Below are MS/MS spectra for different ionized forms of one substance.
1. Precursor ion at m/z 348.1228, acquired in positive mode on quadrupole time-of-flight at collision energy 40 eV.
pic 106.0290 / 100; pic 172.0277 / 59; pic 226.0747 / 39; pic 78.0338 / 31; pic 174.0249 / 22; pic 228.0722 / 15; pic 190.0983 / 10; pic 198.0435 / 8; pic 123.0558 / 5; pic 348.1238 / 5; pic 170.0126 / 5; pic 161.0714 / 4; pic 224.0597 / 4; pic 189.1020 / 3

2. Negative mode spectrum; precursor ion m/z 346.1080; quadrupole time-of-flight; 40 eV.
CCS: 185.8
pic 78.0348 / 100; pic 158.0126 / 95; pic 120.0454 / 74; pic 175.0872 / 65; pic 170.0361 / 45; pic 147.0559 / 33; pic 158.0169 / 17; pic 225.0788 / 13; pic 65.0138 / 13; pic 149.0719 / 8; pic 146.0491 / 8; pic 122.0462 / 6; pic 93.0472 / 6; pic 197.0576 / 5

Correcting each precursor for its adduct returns 347.1155 from 348.1228 as [M+H]+; 347.1153 from 346.1080 as [M-H]-.
formula: C16H18ClN5O2
fragments: from the [M-H]- precursor, 175.0872 C10H11N2O-, 158.0126 C5H5ClN3O-, 147.0559 C8H7N2O-, 120.0454 C7H6NO-, 78.0348 C5H4N-
smiles: Cn1ncc(N2CCC(NC(=O)c3cccnc3)CC2)c(Cl)c1=O
